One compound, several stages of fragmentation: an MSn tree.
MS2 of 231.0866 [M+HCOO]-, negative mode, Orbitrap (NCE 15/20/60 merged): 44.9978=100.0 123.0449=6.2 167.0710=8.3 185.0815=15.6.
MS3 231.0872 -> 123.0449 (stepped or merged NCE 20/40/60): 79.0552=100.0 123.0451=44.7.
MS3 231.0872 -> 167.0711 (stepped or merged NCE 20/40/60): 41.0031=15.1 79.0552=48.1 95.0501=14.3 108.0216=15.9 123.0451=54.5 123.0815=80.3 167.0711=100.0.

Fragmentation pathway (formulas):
C10H15O6- -(C3H8O4)-> C7H7O2-
C10H15O6- -(CH4O3)-> C9H11O3-
{"formula": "C9H14O4", "class": "Furanones", "smiles": "C(C)(O)CC1=CC(C(C)O)OC1=O", "main_family": "Trichocomaceae"}
